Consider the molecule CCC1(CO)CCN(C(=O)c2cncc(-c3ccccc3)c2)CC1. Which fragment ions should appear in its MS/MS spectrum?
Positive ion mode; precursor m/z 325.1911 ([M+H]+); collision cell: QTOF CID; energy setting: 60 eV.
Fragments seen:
S (above 30% of base peak): 127.0554, 128.0623, 129.0709, 154.0665, 155.0733, 156.0820, 184.0769
M (5-30%): 78.0345, 117.0598, 124.1133
W (below 5%): 115.0552, 116.0504
Collision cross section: 189.1
